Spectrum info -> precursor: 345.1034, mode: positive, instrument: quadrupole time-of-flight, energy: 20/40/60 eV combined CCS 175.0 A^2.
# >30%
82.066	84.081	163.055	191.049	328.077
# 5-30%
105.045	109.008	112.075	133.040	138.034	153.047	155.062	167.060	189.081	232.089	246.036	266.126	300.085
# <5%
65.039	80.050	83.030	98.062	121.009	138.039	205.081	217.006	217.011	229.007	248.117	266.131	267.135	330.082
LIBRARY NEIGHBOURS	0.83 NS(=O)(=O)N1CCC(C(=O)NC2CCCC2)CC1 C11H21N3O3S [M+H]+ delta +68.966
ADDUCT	[M+H]+
FORMULA	C13H17FN4O4S
FRAGMENTS	328.077 C13H15FN3O4S+, 300.085 C12H15FN3O3S+, 133.040 C7H5N2O+, 84.081 C5H10N+, 82.066 C5H8N+
DIAGNOSTIC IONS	84.081 = tetrahydropyridinium (piperidine type)
SMILES	NC(=O)c1cc(NC(=O)C2CCN(S(N)(=O)=O)CC2)ccc1F
